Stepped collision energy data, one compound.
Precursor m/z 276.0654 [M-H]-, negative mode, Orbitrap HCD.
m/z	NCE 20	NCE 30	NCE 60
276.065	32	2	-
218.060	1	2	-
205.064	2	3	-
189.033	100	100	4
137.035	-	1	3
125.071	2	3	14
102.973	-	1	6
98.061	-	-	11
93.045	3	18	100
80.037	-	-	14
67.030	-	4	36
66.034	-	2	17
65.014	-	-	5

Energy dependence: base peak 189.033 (C6H9N2O3S-) at low CE -> 93.045 (C5H5N2-) at high CE.
FORMULA	C9H15N3O5S
SMILES	COCCn1cc(S(=O)(=O)N(C)CC(=O)O)cn1
